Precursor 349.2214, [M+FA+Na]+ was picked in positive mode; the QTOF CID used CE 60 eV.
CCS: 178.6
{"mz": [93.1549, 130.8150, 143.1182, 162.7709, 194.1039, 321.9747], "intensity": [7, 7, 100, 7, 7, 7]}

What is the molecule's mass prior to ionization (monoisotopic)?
280.2263
Report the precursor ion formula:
C16H30N4NaO3+
Give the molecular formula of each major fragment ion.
143.1182 C7H15N2O+
Which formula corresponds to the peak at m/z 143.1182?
C7H15N2O+
Neutral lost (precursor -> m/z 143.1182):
C9H15N2NaO2
Suggest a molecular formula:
C15H28N4O
Hydrogen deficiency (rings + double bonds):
4
Which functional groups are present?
alcohol; tertiary amine; piperazine; imidazole
Structure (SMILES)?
c1cn(C)c(CN2CCN(CC(O)C(C)(C)C)CC2)n1
Name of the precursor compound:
3,3-dimethyl-1-{4-[(1-methyl-1H-imidazol-2-yl)methyl]piperazin-1-yl}butan-2-ol
